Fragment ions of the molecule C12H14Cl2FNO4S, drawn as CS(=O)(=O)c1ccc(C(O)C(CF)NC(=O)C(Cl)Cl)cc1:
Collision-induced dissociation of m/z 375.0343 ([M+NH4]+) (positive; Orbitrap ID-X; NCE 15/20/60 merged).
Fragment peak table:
Tall [above 30% of base peak]: 132.0566, 170.0598, 206.0363, 241.0054, 339.9968 [C12H13Cl2FNO3S+]
Medium [5-30%]: 82.9445 [CHCl2+], 128.0616, 130.0648, 131.0727, 145.0645, 163.0306, 358.0080 [C12H15Cl2FNO4S+]
